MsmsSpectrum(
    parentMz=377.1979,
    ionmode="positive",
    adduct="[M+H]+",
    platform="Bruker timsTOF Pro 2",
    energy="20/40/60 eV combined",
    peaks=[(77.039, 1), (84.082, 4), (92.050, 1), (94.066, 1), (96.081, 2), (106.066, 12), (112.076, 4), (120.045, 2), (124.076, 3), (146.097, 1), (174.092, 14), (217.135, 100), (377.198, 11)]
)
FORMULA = C22H24N4O2
SMILES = N(C(=O)C1CCCN(Cc2nc(-c3ccccc3C)no2)C1)c1ccccc1
